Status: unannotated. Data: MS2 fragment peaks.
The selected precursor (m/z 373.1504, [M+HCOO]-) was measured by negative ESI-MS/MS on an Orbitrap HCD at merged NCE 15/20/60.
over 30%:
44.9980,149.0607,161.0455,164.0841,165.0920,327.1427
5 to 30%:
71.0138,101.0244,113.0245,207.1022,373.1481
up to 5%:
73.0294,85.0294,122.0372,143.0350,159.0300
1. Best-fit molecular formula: C16H24O7
2. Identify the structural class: Carbohydrates and carbohydrate conjugates
3. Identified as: Zataroside B
4. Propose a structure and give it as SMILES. C1(O)C(Oc2cc(C(C)C)c(O)cc2C)OC(CO)C(O)C1O
